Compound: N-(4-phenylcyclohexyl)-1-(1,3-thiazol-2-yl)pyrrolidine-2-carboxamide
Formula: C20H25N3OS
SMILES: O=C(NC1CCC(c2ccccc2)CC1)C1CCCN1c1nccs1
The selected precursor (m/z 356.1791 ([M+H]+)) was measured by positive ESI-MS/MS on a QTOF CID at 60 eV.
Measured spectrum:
- MAJOR (> 30 %): 153.0489 [C7H9N2S+]
- MODERATE (5–30 %): 111.0018 [C4H3N2S+], 126.0379 [C6H8NS+], 138.0253 [C6H6N2S+]
- MINOR (≤ 5 %): 86.0068 [C3H4NS+], 91.0550 [C7H7+], 124.0221 [C6H6NS+], 125.0181 [C5H5N2S+], 136.0223 [C7H6NS+]
CCS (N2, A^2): 191.3
